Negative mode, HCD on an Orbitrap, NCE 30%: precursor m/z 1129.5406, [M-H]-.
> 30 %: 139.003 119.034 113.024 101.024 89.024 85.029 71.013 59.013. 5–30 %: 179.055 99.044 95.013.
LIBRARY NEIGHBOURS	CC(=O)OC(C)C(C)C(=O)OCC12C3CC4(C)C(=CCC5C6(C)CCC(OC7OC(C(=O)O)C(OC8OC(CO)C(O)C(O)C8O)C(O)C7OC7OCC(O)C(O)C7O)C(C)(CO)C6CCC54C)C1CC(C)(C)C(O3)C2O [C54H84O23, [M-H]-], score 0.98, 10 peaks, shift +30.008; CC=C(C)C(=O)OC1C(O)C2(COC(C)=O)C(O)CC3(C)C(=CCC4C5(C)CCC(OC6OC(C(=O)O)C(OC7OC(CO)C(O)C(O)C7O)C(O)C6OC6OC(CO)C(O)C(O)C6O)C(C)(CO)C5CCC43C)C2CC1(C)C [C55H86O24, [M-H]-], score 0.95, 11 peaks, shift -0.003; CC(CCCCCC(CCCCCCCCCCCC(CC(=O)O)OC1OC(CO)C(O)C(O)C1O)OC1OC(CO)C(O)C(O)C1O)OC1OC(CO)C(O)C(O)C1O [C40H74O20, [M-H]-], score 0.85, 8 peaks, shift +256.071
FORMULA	C55H86O24
CLASS	Prenol lipids / Terpene glycosides
NP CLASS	Terpenoids > Triterpenoids > Oleanane triterpenoids
SMILES	O1C(CO)C(O)C(O)C(O)C1OC1C(OC2CCC3(C)C(CCC4(C)C3CC=C3C5CC(C)(C)C(OC(=O)C(C)=CC)C(OC(C)=O)C5(CO)C(O)CC34C)C2(C)CO)OC(C(=O)O)C(OC2OC(CO)C(O)C(O)C2O)C1O
NAME	beta-Escin
